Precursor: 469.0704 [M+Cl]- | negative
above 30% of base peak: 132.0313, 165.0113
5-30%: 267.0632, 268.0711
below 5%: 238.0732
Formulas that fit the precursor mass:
C17H18N6O6S (+0.3 ppm), C19H15N8O3P (+1.2 ppm), C19H28Cl2N2OS2 (-2.3 ppm); 148 CHNOPSFCl formulas within 5 ppm
Formula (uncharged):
C17H18N6O6S
Structure, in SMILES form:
Nc1nc(SCc2ccc([N+](=O)[O-])cc2)c2ncn(C3OC(CO)C(O)C3O)c2n1
Exam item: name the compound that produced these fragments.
NBTGR
Instrument:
Orbitrap ID-X
Energy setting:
60% (normalized)
